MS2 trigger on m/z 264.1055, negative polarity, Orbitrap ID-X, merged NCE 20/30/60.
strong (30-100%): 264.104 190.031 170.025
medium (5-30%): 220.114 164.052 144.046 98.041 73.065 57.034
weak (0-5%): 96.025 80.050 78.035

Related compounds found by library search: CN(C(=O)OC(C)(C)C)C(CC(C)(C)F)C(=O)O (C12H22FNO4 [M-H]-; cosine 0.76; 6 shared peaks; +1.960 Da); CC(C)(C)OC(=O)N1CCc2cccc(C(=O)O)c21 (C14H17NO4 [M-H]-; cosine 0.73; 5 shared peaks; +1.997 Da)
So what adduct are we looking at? [M-H]-
Give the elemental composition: C11H17F2NO4
Formula, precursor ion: C11H16F2NO4-
Proposed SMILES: CC(C)(C)OC(=O)N1CCC(F)(F)CC1C(=O)O
